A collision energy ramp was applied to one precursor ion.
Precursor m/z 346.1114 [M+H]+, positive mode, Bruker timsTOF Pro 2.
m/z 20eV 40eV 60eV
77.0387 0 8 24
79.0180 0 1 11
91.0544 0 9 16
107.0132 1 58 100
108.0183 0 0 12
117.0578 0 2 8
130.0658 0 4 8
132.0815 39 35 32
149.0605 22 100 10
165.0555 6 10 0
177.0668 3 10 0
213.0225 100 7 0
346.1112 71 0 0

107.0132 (C6H3O2+) becomes the base peak at high energy, while 213.0225 (C9H9O4S+) holds that role at low energy.
1. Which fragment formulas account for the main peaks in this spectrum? 213.0225 C9H9O4S+; 149.0605 C9H9O2+; 132.0815 C9H10N+; 107.0132 C6H3O2+; 91.0544 C7H7+; 79.0180 C5H3O+; 77.0387 C6H5+
2. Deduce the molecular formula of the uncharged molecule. C18H19NO4S
3. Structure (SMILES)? O=S(=O)(c1ccc2c(c1)OCCCO2)N1CCc2ccccc2C1
